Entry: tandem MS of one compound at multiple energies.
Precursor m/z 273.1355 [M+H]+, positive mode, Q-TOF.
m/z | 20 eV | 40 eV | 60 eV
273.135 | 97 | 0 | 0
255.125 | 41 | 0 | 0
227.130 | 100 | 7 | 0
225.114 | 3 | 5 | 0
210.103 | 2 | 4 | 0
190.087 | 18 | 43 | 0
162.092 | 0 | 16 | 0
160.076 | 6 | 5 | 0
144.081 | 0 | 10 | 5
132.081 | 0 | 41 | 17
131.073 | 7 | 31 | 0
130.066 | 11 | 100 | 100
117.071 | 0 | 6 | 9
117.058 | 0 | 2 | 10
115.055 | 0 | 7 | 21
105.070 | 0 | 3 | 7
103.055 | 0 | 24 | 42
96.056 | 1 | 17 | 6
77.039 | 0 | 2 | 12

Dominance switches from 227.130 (C13H15N4+) to 130.066 (C9H8N+) across the collision energy range.
formula: C14H16N4O2
name: 2-[(3-methyl-1H-1,2,4-triazol-5-yl)methyl]-1,2,3,4-tetrahydroisoquinoline-4-carboxylic acid
smiles: C1C(C(=O)O)c2ccccc2CN1Cc1nc(C)n[nH]1
